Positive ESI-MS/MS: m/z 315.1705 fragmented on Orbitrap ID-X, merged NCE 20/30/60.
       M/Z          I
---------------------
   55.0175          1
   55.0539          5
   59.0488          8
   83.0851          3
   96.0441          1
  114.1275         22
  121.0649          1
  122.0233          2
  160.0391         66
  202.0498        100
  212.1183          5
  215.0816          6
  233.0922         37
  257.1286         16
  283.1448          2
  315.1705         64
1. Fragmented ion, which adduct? [M+H]+
2. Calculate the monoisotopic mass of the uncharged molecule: 314.1630
3. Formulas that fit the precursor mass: C9H24FN6O3P (+0.2 ppm), C18H22N2O3 (+0.6 ppm), C8H20F2N8O3 (+1.8 ppm); 18 CHNOPSFCl formulas within 5 ppm
4. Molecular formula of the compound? C18H22N2O3
5. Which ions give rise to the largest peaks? 257.1286 C15H17N2O2+, 233.0922 C12H13N2O3+, 202.0498 C11H8NO3+, 160.0391 C9H6NO2+, 114.1275 C7H16N+
6. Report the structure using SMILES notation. CN(C(=O)CCN1C(=O)c2ccccc2C1=O)C1CCCCC1
